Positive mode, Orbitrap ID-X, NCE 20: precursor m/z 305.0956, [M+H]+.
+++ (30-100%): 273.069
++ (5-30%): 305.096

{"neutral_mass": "304.0882", "candidate_formulas": "C15H16N2O3S (+0.5 ppm), C23H12O (-1.6 ppm), C8H16N8OS2 (-1.7 ppm); 31 CHNOPSFCl formulas within 5 ppm", "formula": "C15H16N2O3S", "fragments": "273.069 C14H13N2O2S+", "smiles": "CCc1c(C)sc(NC(=O)c2ccncc2)c1C(=O)OC"}
